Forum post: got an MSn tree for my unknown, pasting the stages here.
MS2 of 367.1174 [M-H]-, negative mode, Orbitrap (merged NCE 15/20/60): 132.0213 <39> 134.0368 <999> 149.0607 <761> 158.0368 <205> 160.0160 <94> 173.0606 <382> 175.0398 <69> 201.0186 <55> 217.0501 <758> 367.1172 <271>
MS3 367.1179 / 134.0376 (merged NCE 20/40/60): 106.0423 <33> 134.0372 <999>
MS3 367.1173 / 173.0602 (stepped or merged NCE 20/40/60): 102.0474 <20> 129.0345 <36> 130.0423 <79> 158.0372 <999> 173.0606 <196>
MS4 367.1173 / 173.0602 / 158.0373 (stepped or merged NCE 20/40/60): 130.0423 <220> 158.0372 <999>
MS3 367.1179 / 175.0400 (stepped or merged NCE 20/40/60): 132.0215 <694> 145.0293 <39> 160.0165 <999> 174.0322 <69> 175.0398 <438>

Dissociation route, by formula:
C21H19O6-, minus C13H13O4 gives C8H6O2-
C21H19O6-, minus C10H10O4 gives C11H9O2-, minus CH3 gives C10H6O2-
C21H19O6-, minus C11H12O3 gives C10H7O3-
1. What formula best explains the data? C21H20O6
2. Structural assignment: COc1cc(C=CC(=O)CC(=O)C=Cc2ccc(O)c(OC)c2)ccc1O
3. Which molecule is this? curcumin
